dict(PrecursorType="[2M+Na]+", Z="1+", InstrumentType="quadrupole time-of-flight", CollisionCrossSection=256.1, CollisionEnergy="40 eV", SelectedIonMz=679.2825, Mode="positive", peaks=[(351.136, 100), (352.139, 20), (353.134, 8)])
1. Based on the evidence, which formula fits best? C15H24N2O4S
